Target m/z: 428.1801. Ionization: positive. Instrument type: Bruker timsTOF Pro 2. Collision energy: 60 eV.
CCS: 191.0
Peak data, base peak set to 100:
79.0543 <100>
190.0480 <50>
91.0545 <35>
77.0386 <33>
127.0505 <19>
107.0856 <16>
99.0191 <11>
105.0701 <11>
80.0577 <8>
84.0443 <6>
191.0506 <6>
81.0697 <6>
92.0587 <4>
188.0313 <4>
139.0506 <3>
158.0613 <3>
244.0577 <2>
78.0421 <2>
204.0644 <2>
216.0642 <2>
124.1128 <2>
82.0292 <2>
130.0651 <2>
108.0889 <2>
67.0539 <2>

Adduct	[M+H]+
Formula	C20H24F3N3O4
Smiles	O=C(NCC1CCC2(CCC2)O1)NC1CCN(c2cccc(OC(F)(F)F)c2)C1=O
Name	3-({5-oxaspiro[3.4]octan-6-yl}methyl)-1-{2-oxo-1-[3-(trifluoromethoxy)phenyl]pyrrolidin-3-yl}urea
